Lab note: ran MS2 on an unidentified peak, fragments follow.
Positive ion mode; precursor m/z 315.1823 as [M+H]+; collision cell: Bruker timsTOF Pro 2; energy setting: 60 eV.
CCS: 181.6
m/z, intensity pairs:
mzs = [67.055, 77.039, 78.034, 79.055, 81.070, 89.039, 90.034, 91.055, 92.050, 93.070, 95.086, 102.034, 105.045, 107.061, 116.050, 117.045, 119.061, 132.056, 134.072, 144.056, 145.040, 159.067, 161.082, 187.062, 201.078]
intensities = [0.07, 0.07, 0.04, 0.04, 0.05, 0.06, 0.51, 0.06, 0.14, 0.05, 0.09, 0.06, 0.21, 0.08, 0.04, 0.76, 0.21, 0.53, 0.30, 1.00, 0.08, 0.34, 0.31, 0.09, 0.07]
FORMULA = C17H22N4O2
SMILES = c1c(NC(=O)CC2CCOC(CC)C2)cccc1-c1nnc[nH]1
NAME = 2-(2-ethyloxan-4-yl)-N-[3-(4H-1,2,4-triazol-3-yl)phenyl]acetamide
